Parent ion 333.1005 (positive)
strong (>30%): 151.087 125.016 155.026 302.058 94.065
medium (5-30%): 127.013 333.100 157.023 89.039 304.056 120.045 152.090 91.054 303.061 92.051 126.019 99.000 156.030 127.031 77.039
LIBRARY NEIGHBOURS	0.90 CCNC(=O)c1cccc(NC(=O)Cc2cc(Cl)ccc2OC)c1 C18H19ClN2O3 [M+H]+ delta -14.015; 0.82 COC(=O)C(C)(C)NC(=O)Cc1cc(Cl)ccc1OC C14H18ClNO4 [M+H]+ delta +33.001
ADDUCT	[M+H]+
FORMULA	C17H17ClN2O3
GROUPS	amide; methoxy; benzene ring; aryl chloride
SMILES	CNC(=O)c1cccc(NC(=O)Cc2cc(Cl)ccc2OC)c1
NAME	3-[2-(5-chloro-2-methoxyphenyl)acetamido]-N-methylbenzamide
INSTRUMENT	Bruker timsTOF Pro 2
COLLISION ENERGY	20/40/60 eV combined
CCS	185.3
